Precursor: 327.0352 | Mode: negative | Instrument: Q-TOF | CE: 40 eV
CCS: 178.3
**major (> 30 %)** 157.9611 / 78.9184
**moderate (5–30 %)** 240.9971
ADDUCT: [M-H]-
FORMULA: C13H17BrN2O3
SMILES: CC(CN(C(=O)c1cc(Br)cn1C)C1CC1)C(=O)O
